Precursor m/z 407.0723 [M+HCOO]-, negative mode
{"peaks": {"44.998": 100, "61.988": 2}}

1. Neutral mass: 362.0746
2. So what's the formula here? C17H13ClF2N4O
3. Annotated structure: O=C(c1ccc2nnc(C(F)F)n2c1)N1CCC1c1ccc(Cl)cc1
4. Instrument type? Orbitrap ID-X
5. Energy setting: merged NCE 15/20/60
